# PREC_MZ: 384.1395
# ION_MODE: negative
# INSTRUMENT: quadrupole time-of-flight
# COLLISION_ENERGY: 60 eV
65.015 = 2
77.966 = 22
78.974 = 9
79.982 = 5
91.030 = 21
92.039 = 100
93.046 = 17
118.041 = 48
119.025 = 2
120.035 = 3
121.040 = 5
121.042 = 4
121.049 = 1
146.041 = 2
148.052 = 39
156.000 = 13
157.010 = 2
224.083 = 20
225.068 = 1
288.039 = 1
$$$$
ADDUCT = [M-H]-
CANDIDATE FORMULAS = C17H24FN3O4S (-1.0 ppm), C20H23N3O3S (+2.0 ppm), C19H28ClNO3S (-2.8 ppm), C8H20F5N9OS (+9.4 ppm); 104 CHNOPSFCl formulas within 10 ppm
FORMULA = C20H23N3O3S
FRAGMENTS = 156.000 C5H4N2O2S-, 121.040 C6H5N2O-, 93.046 C5H5N2-, 92.039 C5H4N2-, 91.030 C5H3N2-, 79.982 H2NO2S-, 78.974 HNO2S-, 77.966 NO2S-
SMILES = NS(=O)(=O)c1ccc(C(=O)N2CC3(CCCCC3)C2c2ccccc2)nc1
